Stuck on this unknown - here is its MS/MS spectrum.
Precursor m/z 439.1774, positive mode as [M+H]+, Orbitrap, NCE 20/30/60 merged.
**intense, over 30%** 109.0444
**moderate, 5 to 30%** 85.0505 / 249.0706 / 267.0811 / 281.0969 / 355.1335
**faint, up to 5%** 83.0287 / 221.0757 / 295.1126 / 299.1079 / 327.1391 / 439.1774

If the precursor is [M+H]+, then M = 439.1774 - 1.0073 = 438.1701 Da.
99 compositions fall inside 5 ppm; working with C23H23FN4O4 (-0.5 ppm; RDBE 14).
Sub-formulas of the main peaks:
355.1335 C21H20FO4+, loss of C2H4N4
295.1126 C19H16FO2+, loss of C4H8N4O2
281.0969 C18H14FO2+, loss of C5H10N4O2
221.0757 C16H10F+, loss of C7H14N4O4
109.0444 C7H6F+, loss of C16H18N4O4; fluorobenzyl
85.0505 C2H5N4+, loss of C21H19FO4
Bond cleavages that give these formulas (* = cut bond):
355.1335 *C(C)=C(C(=O)OC)C(*)c1ccc(OCc2ccccc2F)c(OCC)c1
109.0444 *Cc1ccccc1F
85.0505 *Nc1ncnn1*
Conclusion: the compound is CCOc1cc(C2C(C(=O)OC)=C(C)Nc3ncnn32)ccc1OCc1ccccc1F, formula C23H23FN4O4.
